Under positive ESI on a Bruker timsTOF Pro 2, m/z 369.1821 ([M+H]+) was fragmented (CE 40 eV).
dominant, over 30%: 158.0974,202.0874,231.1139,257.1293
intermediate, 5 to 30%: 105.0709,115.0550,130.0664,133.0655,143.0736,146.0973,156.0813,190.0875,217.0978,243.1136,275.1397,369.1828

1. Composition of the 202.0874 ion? C12H12NO2+
2. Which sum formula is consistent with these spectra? C21H24N2O4
3. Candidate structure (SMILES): c1cc2c(c(N3CCOC3=O)c1)CCN(CC(O)COc1ccccc1)C2
